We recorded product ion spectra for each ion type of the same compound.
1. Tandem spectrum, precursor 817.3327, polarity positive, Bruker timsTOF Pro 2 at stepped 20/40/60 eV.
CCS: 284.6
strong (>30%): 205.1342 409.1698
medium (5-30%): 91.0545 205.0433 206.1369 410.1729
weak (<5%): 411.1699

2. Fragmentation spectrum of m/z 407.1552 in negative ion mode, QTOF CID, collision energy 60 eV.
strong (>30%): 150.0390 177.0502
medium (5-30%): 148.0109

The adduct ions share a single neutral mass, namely 408.1627 from 817.3327 as [2M+H]+, 408.1625 from 407.1552 as [M-H]-.
formula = C22H24N4O2S
fragments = from the [2M+H]+ precursor, 205.1342 C12H17N2O+, 205.0433 C10H9N2OS+, 91.0545 C7H7+
smiles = CCc1ccc2nc(NC(=O)NCC3CC(=O)N(Cc4ccccc4)C3)sc2c1
name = 1-[(1-benzyl-5-oxopyrrolidin-3-yl)methyl]-3-(6-ethyl-1,3-benzothiazol-2-yl)urea
